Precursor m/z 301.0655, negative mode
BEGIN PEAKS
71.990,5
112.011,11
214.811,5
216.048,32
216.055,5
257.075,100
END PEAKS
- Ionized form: [M-H]-
- Candidate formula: C15H14N2O3S
- Ion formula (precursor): C15H13N2O3S-
- Major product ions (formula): 257.075 C14H13N2OS-; 112.011 C4H4N2S-
- What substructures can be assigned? carboxylic acid; amide; benzene ring; thiazole
- Name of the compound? 2-{[(2,3-dihydro-1H-inden-5-yl)formamido]methyl}-1,3-thiazole-4-carboxylic acid
- Canonical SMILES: O=C(NCc1nc(C(=O)O)cs1)c1ccc2c(c1)CCC2
- MS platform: Bruker timsTOF Pro 2
- Energy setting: 20 eV
- CCS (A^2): 194.2
